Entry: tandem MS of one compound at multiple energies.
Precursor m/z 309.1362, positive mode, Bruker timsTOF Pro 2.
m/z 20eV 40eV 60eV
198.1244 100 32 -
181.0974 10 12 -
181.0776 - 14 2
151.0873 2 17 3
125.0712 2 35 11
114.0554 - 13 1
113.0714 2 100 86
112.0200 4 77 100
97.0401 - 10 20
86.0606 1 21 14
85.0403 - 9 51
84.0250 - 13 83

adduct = [M+H]+
formula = C14H17FN4O3
smiles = CCn1cc(OC2COCC2NC(=O)c2cc(F)c[nH]2)cn1
